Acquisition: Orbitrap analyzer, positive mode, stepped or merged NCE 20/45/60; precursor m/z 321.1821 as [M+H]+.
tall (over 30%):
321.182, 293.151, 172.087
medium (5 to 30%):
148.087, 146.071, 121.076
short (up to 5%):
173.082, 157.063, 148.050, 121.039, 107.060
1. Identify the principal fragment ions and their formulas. 293.151 C16H17N6+; 172.087 C10H10N3+; 148.087 C8H10N3+; 146.071 C8H8N3+; 121.076 C7H9N2+
2. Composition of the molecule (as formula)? C18H20N6
3. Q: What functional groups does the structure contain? aniline nitrogen; nitrile; pyridine; piperazine; pyrimidine
4. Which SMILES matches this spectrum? n1c(C#N)cccc1N1CCN(c2cc(C3CCC3)ncn2)CC1
